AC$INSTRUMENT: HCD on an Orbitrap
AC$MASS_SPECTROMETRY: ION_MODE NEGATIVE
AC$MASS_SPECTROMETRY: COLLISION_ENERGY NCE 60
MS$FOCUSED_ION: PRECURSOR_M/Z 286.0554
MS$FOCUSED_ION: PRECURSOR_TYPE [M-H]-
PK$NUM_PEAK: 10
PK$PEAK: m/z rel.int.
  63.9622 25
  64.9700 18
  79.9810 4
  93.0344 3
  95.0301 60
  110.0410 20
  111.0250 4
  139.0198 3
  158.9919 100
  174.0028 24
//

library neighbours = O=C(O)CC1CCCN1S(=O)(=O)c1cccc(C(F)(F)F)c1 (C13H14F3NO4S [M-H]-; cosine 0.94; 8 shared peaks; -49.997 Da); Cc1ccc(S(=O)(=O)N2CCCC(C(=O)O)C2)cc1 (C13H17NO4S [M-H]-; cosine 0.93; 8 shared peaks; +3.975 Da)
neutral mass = 287.0628
formula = C12H14FNO4S
fragments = 174.0028 C6H5FNO2S-, 158.9919 C6H4FO2S-, 95.0301 C6H4F-, 79.9810 H2NO2S-, 64.9700 HO2S-, 63.9622 O2S-
smiles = O=C(O)C1CCN(S(=O)(=O)c2ccc(F)cc2)CC1
